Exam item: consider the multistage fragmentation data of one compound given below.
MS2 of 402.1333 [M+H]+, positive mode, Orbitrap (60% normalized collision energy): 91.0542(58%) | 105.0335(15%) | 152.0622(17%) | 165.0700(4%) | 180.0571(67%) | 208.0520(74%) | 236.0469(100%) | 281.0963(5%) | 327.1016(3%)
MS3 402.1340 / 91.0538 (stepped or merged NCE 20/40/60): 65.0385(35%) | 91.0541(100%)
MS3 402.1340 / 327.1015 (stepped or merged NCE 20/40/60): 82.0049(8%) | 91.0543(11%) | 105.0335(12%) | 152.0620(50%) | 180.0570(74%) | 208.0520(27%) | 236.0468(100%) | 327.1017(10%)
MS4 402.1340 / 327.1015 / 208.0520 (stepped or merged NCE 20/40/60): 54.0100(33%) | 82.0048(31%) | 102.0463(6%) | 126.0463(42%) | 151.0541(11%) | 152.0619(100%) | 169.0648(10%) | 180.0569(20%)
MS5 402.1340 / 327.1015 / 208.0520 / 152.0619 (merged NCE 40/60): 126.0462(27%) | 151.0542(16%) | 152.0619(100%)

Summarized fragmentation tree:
C24H20NO5+, minus C17H13NO5 gives C7H7+
C24H20NO5+, minus C2H5NO2 gives C22H15O3+, minus C8H7O gives C14H8O2+, minus C2O2 gives C12H8+
Q: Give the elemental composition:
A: C24H19NO5
Q: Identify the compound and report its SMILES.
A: O=C(O)CNC(=O)c1c(-c2ccccc2)oc2ccc(OCc3ccccc3)cc12
